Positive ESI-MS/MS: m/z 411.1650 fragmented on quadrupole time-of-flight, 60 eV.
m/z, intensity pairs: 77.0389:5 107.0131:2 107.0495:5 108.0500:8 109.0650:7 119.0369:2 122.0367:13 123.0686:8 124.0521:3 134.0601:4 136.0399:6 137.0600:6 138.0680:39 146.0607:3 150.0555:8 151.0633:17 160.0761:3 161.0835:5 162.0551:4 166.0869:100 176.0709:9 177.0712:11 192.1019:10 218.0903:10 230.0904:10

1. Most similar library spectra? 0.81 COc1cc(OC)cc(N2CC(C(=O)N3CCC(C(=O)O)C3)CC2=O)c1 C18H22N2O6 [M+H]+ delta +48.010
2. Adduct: [M+H]+
3. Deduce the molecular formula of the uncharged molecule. C19H21F3N4O3
4. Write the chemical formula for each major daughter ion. 230.0904 C10H11F3N3+; 218.0903 C9H11F3N3+; 192.1019 C11H14NO2+; 176.0709 C10H10NO2+; 137.0600 C8H9O2+; 109.0650 C7H9O+; 107.0495 C7H7O+; 77.0389 C6H5+
5. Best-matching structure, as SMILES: COc1cc(OC)cc(N2CCC(N(C)c3nc(C)cc(C(F)(F)F)n3)C2=O)c1
